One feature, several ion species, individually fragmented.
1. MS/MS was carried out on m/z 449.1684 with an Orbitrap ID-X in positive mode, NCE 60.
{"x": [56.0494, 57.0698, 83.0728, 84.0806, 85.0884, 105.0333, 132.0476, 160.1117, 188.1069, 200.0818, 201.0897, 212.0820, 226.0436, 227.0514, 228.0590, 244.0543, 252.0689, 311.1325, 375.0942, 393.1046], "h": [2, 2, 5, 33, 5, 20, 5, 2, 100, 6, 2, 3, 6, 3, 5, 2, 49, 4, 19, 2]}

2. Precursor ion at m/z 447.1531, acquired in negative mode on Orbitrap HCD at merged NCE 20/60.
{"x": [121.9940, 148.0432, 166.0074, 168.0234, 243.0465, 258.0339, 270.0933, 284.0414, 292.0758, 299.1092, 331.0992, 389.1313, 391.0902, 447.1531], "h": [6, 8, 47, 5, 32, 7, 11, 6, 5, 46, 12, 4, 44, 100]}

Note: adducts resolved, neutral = 448.1611 from 449.1684 as [M+H]+; 448.1604 from 447.1531 as [M-H]-.
formula	C21H28N4O3S2
fragments	from the [M+H]+ precursor, 375.0942 C17H19N4O2S2+, 252.0689 C12H14NO3S+, 226.0436 C12H8N3S+, 105.0333 C7H5O+, 84.0806 C5H10N+
smiles	CC(C)(C)n1nc2c(c1NC(=O)c1ccc(S(=O)(=O)N3CCCCC3)cc1)CSC2
